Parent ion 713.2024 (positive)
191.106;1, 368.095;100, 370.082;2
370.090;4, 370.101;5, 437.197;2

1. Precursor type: [2M+Na]+
2. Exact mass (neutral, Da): 345.1069
3. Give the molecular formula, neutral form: C15H23NO4S2
4. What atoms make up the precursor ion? C30H46N2NaO8S4+
5. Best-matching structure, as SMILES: C1N(S(=O)(=O)c2sc(C)cc2C)CC2(CCOC2)OC1(C)C
6. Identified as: 9-[(3,5-dimethylthiophen-2-yl)sulfonyl]-7,7-dimethyl-2,6-dioxa-9-azaspiro[4.5]decane
7. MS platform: Bruker timsTOF Pro 2
8. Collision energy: 40 eV
9. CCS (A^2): 257.7
